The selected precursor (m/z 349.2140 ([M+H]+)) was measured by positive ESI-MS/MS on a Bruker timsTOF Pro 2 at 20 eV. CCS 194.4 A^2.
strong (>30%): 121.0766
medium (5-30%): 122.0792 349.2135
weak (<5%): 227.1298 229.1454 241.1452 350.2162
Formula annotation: C20H24N6. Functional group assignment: tertiary amine, benzene ring, piperidine, pyrazole. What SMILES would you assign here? c1ccc(-c2nc(C3CCCN(Cc4cnn5c4CCC5)C3)n[nH]2)cc1.
